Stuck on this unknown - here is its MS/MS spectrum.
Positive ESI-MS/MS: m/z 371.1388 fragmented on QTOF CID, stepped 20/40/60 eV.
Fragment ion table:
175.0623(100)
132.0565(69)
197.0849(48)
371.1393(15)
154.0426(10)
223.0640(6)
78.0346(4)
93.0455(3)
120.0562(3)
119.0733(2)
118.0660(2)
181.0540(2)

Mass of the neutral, [M+H]+ basis: 371.1388 - 1.0073 = 370.1315 Da
Accurate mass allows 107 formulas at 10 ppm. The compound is C18H19ClN6O (+1.7 ppm, 12 rings plus double bonds).
Fragment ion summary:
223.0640 C11H12ClN2O+, loss of C7H8N4
197.0849 C10H14ClN2+, loss of C8H6N4O
175.0623 C8H7N4O+, loss of C10H13ClN2
154.0426 C8H9ClN+, loss of C10H11N5O
132.0565 C7H6N3+, loss of C11H14ClN3O
78.0346 C5H4N+, loss of C13H16ClN5O
Substructure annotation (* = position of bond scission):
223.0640 *C(=O)N1CCN(c2ccccc2Cl)CC1
197.0849 *N1CCN(c2ccccc2Cl)CC1
175.0623 *C(=O)NCc1nnc2ccccn12
132.0565 *Cc1nnc2ccccn12
Solution: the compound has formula C18H19ClN6O and SMILES O=C(NCc1nnc2ccccn12)N1CCN(c2ccccc2Cl)CC1.
